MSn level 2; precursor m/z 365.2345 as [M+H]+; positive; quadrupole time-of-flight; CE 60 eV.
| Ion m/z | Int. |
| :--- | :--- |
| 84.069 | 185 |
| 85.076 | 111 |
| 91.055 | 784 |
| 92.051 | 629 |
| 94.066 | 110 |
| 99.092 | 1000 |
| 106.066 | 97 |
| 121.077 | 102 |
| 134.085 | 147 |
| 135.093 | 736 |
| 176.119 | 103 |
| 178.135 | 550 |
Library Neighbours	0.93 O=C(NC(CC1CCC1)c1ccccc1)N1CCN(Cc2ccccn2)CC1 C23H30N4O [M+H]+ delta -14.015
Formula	C22H28N4O
Precursor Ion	C22H29N4O+
Fragments	178.135 C10H16N3+; 135.093 C8H11N2+; 99.092 C5H11N2+; 92.051 C6H6N+; 91.055 C7H7+
Diagnostic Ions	91.055 = benzyl/tropylium
Smiles	N1(C(=O)NC(Cc2ccccc2)C2CC2)CCN(Cc2ccccn2)CC1
